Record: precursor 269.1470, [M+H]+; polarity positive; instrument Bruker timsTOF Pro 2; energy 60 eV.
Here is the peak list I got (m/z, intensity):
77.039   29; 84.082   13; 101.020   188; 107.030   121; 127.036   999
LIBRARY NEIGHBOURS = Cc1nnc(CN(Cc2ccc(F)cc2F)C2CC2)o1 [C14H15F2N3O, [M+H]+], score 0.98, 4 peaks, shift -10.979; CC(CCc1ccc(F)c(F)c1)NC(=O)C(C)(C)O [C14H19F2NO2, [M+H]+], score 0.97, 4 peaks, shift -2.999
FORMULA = C14H18F2N2O
FRAGMENTS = 127.036 C7H5F2+
GROUPS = amide, primary amine, benzene ring, aryl fluoride
SMILES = NC1CCC(CC(=O)NCc2ccc(F)c(F)c2)C1
